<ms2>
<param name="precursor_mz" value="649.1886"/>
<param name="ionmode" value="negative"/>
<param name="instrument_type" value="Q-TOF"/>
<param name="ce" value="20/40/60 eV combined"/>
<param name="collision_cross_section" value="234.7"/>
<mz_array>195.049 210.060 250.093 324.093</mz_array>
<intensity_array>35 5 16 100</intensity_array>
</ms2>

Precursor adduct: [2M-H]-
MONOISOTOPIC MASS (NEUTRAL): 325.0984
Neutral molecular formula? C15H19NO5S
Which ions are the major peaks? 210.060 C10H12NO2S-, 195.049 C10H11O2S-
How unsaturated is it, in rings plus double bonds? 7
Which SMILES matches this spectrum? O=C(O)C1(NS(=O)(=O)c2ccc3c(c2)CCCC3)CCOC1
